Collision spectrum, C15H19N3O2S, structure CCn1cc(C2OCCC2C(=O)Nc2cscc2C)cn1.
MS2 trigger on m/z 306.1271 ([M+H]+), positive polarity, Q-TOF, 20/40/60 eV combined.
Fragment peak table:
{"peaks": {"112.022": [0.43, "C5H6NS+"], "114.038": [0.11, "C5H8NS+"], "121.077": [0.11, "C7H9N2+"], "140.017": [0.28, "C6H6NOS+"], "149.108": [0.15, "C9H13N2+"], "167.119": [0.31, "C9H15N2O+"], "192.049": [0.15, "C10H10NOS+"], "306.128": [1.00, "C15H20N3O2S+"]}}
